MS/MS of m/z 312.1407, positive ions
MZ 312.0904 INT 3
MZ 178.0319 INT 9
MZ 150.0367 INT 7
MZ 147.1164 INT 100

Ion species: [M+H]+
Formulas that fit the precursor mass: C16H19F2NO3 (+0.4 ppm), C19H21NOS (-3.1 ppm), C13H20F3NO4 (-3.3 ppm); 17 CHNOPSFCl formulas within 5 ppm
Give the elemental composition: C19H21NOS
Give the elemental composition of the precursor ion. C19H22NOS+
Q: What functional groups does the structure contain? lactam; thioether; benzene ring
What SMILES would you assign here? CC(C)(C)c1ccc(CN2C(=O)CSc3ccccc32)cc1
Which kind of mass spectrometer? Orbitrap ID-X
Energy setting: NCE 20
